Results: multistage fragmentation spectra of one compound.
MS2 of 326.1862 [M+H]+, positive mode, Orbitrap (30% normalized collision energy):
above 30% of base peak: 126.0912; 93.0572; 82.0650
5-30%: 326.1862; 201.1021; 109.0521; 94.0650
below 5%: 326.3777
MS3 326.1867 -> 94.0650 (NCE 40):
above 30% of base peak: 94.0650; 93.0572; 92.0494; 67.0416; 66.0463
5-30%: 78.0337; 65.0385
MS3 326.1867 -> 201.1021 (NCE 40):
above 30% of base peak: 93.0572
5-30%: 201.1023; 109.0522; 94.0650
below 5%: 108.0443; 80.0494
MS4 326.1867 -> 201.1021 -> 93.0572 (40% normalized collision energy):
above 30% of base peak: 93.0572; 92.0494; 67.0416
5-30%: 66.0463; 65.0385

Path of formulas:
C19H24N3O2+ -(C13H16N2O2)-> C6H8N+
C19H24N3O2+ -(C7H11NO)-> C12H13N2O+ -(C6H6NO)-> C6H7N+
Question: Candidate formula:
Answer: C19H23N3O2
Question: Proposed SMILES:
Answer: O=C(CCC1CCNC1)Nc1ccc(OCc2ccncc2)cc1
